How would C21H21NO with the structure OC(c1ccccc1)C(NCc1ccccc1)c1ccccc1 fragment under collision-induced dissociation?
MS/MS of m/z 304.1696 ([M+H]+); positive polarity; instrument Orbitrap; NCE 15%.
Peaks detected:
91.054 [83] [C7H7+] | 105.033 [9] [C7H5O+] | 108.080 [100] [C7H10N+] | 197.096 [84] [C14H13O+] | 286.159 [50] [C21H20N+] | 304.169 [49] [C21H22NO+]
